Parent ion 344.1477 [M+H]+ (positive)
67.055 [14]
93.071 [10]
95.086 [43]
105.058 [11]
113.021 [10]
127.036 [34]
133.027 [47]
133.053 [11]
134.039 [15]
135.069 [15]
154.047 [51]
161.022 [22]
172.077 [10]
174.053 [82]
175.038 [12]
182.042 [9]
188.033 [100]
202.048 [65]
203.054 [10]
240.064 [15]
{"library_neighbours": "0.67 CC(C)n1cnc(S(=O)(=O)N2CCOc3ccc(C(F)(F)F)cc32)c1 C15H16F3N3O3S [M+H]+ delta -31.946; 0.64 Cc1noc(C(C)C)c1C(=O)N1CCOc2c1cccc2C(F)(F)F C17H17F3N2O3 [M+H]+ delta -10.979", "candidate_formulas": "C17H20F3NO3 (+2.6 ppm), C23H21NS (+2.8 ppm), C15H25N3O2S2 (+4.7 ppm), C12H27ClN3O4P (-6.8 ppm); 56 CHNOPSFCl formulas within 10 ppm", "formula": "C17H20F3NO3", "fragments": "202.048 C9H7F3NO+, 188.033 C8H5F3NO+, 174.053 C8H7F3N+", "smiles": "CC1CC(C(=O)N2CCOc3ccc(C(F)(F)F)cc32)CC(C)O1", "instrument": "Bruker timsTOF Pro 2", "collision_energy": "60 eV", "ccs": "175.2"}
